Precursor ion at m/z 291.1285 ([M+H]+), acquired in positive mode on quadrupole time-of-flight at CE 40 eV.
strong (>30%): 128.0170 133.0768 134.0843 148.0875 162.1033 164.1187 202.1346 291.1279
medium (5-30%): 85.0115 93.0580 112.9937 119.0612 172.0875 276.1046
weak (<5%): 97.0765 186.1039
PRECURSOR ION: C14H19N4OS+
FORMULA: C14H18N4OS
RDBE: 8
SMILES: CN(Cc1cc(OC)ns1)c1cc(C)nc(C2CC2)n1
